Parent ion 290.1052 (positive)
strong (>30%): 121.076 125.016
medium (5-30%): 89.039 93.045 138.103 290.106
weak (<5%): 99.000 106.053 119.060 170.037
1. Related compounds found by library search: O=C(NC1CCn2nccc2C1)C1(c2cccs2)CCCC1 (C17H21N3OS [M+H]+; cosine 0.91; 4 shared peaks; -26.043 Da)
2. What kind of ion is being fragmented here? [M+H]+
3. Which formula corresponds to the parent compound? C15H16ClN3O
4. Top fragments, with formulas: 138.103 C7H12N3+; 125.016 C7H6Cl+; 121.076 C7H9N2+
5. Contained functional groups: amide, benzene ring, aryl chloride
6. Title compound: 2-(4-chlorophenyl)-N-[(1R)-1-(3-methylpyrazin-2-yl)ethyl]acetamide
7. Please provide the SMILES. Cc1nccnc1C(C)NC(=O)Cc1ccc(Cl)cc1
8. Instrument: Bruker timsTOF Pro 2
9. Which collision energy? 20/40/60 eV combined
10. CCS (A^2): 169.7
